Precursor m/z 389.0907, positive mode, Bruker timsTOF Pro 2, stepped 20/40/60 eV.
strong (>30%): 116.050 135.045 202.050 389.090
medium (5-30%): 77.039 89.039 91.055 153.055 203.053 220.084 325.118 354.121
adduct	[M+H]+
fragments	354.121 C19H18N2O5+; 202.050 C11H8NO3+; 135.045 C8H7O2+; 116.050 C8H6N+; 91.055 C7H7+
neutral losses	Cl (a chlorine radical) to 354.121
formula	C19H17ClN2O5
smiles	COc1cc(Cl)c(NC(=O)c2cc(-c3ccccc3OC)on2)cc1OC
